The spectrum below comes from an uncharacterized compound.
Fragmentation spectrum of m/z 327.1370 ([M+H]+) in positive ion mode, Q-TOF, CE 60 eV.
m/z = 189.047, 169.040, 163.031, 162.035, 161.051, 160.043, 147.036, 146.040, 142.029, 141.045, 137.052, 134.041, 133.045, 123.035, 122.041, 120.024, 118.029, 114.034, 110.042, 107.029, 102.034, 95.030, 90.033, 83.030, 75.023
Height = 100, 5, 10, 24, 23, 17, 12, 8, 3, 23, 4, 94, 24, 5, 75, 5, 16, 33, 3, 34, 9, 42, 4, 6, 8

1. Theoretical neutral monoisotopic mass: 326.1291
2. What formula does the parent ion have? C16H16FN6O+
3. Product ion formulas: 189.047 C10H6FN2O+, 161.051 C9H6FN2+, 160.043 C9H5FN2+, 141.045 C9H5N2+, 95.030 C6H4F+
4. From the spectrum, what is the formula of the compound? C16H15FN6O
5. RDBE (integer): 12
6. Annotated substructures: amide, benzene ring, pyrazole, aryl fluoride
7. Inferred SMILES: n1nc(NC(=O)c2cnn(-c3ccccc3F)c2)n(C)c1C1CC1
